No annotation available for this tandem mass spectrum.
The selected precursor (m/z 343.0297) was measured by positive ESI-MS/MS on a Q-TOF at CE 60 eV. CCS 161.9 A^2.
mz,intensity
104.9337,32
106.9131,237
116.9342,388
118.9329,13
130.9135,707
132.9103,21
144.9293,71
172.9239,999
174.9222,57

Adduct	[M+H]+
Formula	C13H15BrN2O4
Smiles	CCCN(C(=O)c1ccoc1Br)C1CC(=O)N(C)C1=O
Name	2-bromo-N-(1-methyl-2,5-dioxopyrrolidin-3-yl)-N-propylfuran-3-carboxamide
